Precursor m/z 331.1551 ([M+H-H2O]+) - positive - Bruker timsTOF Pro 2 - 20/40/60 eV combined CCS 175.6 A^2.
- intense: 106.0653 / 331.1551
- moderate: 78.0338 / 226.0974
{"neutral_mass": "348.1586", "formula": "C20H20N4O2", "smiles": "c1ccc(NC(=O)c2ccc(C)[nH]c2=O)c(NCCc2ccccn2)c1"}
